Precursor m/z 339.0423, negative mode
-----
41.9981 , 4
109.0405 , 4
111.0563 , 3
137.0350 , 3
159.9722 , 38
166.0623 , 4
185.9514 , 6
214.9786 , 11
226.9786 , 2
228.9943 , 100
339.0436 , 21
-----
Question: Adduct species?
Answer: [M-H]-
Question: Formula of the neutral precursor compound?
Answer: C14H14Cl2N4O2
Question: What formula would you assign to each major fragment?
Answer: 228.9943 C9H7Cl2N2O-, 214.9786 C8H5Cl2N2O-, 159.9722 C6H4Cl2N-
Question: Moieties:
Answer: amide, tertiary amine, benzene ring, aryl chloride
Question: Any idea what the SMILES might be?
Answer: Cc1noc(C2CN(CC(=O)Nc3ccc(Cl)c(Cl)c3)C2)n1
Question: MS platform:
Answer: Orbitrap ID-X
Question: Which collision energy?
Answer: NCE 20/30/60 merged
